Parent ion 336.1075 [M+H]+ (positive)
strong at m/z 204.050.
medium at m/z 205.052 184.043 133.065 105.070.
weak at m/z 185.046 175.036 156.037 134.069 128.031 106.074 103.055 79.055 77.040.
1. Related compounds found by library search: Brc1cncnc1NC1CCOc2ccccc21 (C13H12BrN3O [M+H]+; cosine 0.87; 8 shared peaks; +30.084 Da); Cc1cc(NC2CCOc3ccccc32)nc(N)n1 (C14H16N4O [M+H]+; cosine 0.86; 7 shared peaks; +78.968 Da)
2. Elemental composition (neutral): C15H12F3N5O
3. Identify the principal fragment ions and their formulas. 204.050 C6H5F3N5+, 184.043 C6H4F2N5+, 133.065 C9H9O+, 105.070 C8H9+
4. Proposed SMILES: N(c1ccc2nnc(C(F)(F)F)n2n1)C1CCOc2ccccc21
5. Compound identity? N-(3,4-dihydro-2H-1-benzopyran-4-yl)-3-(trifluoromethyl)-[1,2,4]triazolo[4,3-b]pyridazin-6-amine
6. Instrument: Bruker timsTOF Pro 2
7. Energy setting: 40 eV
8. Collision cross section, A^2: 175.8
